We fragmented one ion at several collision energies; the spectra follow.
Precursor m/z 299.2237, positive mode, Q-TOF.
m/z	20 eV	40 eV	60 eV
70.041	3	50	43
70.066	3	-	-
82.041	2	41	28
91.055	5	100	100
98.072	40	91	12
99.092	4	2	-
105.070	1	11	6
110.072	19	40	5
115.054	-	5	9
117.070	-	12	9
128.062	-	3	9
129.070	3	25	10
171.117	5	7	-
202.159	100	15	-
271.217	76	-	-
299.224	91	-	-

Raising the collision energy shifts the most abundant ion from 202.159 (C14H20N+) to 91.055 (C7H7+).
- Which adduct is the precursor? [M+H]+
- Anyone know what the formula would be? C18H26N4
- Please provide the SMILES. C1CC(c2ccccc2)CCC1CNCc1cnnn1CC
- Library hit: [(1-ethyl-1H-1,2,3-triazol-5-yl)methyl][(4-phenylcyclohexyl)methyl]amine
